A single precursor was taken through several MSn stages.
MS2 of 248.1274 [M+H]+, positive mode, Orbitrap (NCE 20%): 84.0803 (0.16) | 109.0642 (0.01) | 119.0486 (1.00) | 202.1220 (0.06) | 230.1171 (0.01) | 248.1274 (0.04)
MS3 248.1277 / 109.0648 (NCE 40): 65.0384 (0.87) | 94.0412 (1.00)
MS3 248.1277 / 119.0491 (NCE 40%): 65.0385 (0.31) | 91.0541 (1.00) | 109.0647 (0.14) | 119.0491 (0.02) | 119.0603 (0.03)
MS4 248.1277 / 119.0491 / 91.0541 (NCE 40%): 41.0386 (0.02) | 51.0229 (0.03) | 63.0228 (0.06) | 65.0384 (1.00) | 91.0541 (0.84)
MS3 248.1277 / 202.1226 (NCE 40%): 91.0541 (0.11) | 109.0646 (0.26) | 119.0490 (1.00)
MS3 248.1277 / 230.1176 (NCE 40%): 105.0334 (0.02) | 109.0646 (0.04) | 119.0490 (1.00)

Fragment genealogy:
C14H18NO3+, minus C6H11NO2 gives C8H7O+, minus CO gives C7H7+
C14H18NO3+, minus CH2O2 gives C13H16NO+
C14H18NO3+, minus H2O gives C14H16NO2+
FORMULA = C14H17NO3
SMILES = Cc1cccc(C(=O)N2CCCCC2C(=O)O)c1
NAME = 1-(3-METHYLBENZOYL)PIPERIDINE-2-CARBOXYLIC ACID
